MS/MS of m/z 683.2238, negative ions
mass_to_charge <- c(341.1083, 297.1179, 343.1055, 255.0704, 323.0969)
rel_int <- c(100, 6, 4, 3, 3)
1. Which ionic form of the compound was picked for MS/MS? [2M-H]-
2. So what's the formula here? C16H20ClFN2O3
3. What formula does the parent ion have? C32H39Cl2F2N4O6-
4. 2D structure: CCC(C(=O)O)N1CCC(C(=O)Nc2ccc(F)c(Cl)c2)CC1
5. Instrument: Bruker timsTOF Pro 2
6. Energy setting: 40 eV
7. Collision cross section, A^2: 252.2
